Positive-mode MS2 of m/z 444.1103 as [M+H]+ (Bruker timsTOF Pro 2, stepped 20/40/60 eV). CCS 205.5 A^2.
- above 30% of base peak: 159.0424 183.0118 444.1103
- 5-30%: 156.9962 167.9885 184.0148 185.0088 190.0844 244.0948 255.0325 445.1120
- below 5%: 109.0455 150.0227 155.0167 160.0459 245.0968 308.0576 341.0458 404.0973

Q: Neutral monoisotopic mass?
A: 443.1014
Q: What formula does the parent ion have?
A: C20H21F3NO5S+
Q: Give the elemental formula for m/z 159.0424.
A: C8H6F3+
Q: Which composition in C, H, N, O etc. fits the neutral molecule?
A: C20H20F3NO5S
Q: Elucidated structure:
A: CN(Cc1ccc(C(F)(F)F)cc1)C(=O)CCS(=O)(=O)c1ccc2c(c1)OCCO2
